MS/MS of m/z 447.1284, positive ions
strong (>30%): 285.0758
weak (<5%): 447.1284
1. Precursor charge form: [M+H]+
2. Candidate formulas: C22H22O10 (-0.4 ppm), C17H31ClO7S2 (+2.6 ppm), C10H25F3N6O6S2 (-4.0 ppm); 152 CHNOPSFCl formulas within 5 ppm
3. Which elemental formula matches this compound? C22H22O10
4. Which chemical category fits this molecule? Phenylpropanoids and polyketides / Flavonoids
5. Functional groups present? phenol; alcohol; methoxy; glycoside; benzene ring
6. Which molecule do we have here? Oroxylin 7-O-glucoside
7. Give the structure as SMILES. COc1c(OC2OC(CO)C(O)C(O)C2O)cc2oc(-c3ccccc3)cc(=O)c2c1O
8. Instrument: Orbitrap ID-X
9. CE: NCE 15%
